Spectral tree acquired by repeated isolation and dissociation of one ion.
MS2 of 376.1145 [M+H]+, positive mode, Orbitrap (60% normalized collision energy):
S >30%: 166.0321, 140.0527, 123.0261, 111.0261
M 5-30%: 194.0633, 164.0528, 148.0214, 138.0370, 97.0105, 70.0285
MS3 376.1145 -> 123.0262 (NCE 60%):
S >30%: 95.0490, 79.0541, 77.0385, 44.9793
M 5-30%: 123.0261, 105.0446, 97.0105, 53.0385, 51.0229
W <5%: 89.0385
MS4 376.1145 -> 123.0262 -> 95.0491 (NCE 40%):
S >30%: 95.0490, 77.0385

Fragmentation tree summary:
C18H22N3O2S2+ -(C11H15N3O2S)-> C7H7S+
Formula	C18H21N3O2S2
Smiles	O=C(CCNC(=O)N1CCc2sccc2C1)N1CCc2sccc2C1
